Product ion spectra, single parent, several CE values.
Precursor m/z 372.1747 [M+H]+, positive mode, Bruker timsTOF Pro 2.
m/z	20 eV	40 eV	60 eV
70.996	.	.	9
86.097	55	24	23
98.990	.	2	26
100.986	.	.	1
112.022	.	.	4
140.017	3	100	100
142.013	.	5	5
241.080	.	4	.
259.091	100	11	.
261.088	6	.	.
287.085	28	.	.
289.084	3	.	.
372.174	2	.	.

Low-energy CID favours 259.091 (C14H15N2OS+), whereas high-energy CID favours 140.017 (C6H6NOS+).
{"fragments": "287.085 C15H15N2O2S+; 259.091 C14H15N2OS+; 140.017 C6H6NOS+; 86.097 C5H12N+", "formula": "C20H25N3O2S", "smiles": "Cc1nc(C(=O)NC(Cc2ccccc2)C(=O)N2CCCCC2)c(C)s1", "name": "2,5-dimethyl-N-[1-oxo-3-phenyl-1-(piperidin-1-yl)propan-2-yl]-1,3-thiazole-4-carboxamide"}
